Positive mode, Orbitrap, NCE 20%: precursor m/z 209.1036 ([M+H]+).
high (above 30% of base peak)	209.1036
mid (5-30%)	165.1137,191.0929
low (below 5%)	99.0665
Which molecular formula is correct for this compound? C9H12N4O2
Losses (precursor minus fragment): H2O (water) to 191.0929; CO2 (carbon dioxide) to 165.1137
Enter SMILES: CC1=C(C(=O)O)C(C)n2ncnc2N1C
